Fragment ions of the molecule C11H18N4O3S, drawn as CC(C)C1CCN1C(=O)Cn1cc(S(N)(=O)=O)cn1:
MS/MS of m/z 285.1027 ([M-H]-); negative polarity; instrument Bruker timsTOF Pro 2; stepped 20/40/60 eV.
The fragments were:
285.102 (100), 77.965 (42), 79.982 (19), 63.962 (8), 206.130 (8), 81.033 (6), 215.027 (5), 64.969 (5)
CCS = 173.3
